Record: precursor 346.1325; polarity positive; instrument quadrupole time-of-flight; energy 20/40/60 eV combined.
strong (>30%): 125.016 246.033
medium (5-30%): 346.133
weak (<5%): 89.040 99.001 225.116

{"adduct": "[M+H]+", "neutral_mass": "345.1244", "formula": "C18H20ClN3O2", "precursor_ion": "C18H21ClN3O2+", "fragments": "246.033 C13H9ClNO2+; 125.016 C7H6Cl+; 89.040 C7H5+", "smiles": "Clc1ccccc1Cn1cc(C(=O)N2CCNCC2C)ccc1=O", "name": "1-[(2-chlorophenyl)methyl]-5-(2-methylpiperazine-1-carbonyl)-1,2-dihydropyridin-2-one"}
